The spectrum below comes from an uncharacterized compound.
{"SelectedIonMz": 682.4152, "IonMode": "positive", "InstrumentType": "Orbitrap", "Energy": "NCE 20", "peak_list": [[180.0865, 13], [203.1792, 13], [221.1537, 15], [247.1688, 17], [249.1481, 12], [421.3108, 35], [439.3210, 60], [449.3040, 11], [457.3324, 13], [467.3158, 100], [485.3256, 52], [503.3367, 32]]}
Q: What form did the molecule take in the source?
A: [M+NH4]+
Q: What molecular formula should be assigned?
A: C36H56O11
Q: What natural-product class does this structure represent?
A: Terpenoids > Triterpenoids
Q: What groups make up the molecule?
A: carboxylic acid, ester, alcohol, glycoside
Q: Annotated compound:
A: Ilexhainanoside D
Q: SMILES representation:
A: C1C=C2C3C(O)C(C)(C)CCC3(C(=O)OC3OC(CO)C(O)C(O)C3O)CCC2(C)C2(C)CCC3C(C)(CCC(O)C3(C)C(=O)O)C12
